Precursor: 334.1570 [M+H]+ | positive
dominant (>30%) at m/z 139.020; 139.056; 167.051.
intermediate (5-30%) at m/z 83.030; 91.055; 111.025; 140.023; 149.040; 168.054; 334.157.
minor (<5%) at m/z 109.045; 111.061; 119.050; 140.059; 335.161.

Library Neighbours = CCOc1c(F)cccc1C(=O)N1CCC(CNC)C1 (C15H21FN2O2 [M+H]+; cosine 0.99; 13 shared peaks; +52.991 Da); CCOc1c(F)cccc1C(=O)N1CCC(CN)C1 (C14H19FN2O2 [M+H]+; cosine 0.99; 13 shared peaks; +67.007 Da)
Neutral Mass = 333.1489
Candidate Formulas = C17H20FN3O3 (+2.6 ppm), C11H22F3N3O5 (-4.3 ppm), C17H23ClF3N (+7.8 ppm); 49 CHNOPSFCl formulas within 10 ppm
Formula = C17H20FN3O3
Precursor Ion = C17H21FN3O3+
Fragments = 167.051 C9H8FO2+; 139.056 C8H8FO+; 139.020 C7H4FO2+; 111.025 C6H4FO+; 83.030 C5H4F+
Diagnostic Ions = 109.045 = fluorobenzyl
Groups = amide; benzene ring; pyrazole; aryl fluoride
Smiles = CCOc1c(F)cccc1C(=O)Nc1cc(C2CCOCC2)[nH]n1
Name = 2-ethoxy-3-fluoro-N-[5-(oxan-4-yl)-1H-pyrazol-3-yl]benzamide
Instrument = Bruker timsTOF Pro 2
Collision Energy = stepped 20/40/60 eV
Ccs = 173.7
